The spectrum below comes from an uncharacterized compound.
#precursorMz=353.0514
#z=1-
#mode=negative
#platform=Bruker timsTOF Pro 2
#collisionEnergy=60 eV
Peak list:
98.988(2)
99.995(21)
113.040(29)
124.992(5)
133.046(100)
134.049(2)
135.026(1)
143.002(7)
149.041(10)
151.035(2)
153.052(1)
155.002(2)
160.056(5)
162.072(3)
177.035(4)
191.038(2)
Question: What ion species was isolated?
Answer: [M-H]-
Question: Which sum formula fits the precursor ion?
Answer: C16H12ClF2N2O3-
Question: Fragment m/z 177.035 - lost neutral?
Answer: C6H6ClFN2O
Question: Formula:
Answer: C16H13ClF2N2O3
Question: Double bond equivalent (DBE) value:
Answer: 10
Question: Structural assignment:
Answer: O=C(O)C1CN(C(=O)c2cc(Cl)c[nH]2)CC1c1ccc(F)cc1F
